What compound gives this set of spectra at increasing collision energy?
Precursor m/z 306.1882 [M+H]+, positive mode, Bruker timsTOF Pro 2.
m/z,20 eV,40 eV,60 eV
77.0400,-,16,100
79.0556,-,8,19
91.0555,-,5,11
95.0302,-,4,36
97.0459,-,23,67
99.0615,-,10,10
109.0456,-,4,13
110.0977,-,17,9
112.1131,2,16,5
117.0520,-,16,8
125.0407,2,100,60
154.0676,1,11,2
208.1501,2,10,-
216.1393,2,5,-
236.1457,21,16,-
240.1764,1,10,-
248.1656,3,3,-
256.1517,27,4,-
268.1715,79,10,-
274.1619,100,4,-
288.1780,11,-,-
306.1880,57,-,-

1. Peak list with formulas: 288.1780 C15H24F2NO2+, 274.1619 C14H22F2NO2+, 256.1517 C14H20F2NO+, 236.1457 C11H20F2NO2+, 117.0520 C6H7F2+, 112.1131 C7H14N+, 110.0977 C7H12N+, 109.0456 C4H7F2O+
2. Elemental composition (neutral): C15H25F2NO3
3. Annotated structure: COCC1CCCCN(C(=O)C(F)(F)C2(O)CCCC2)C1
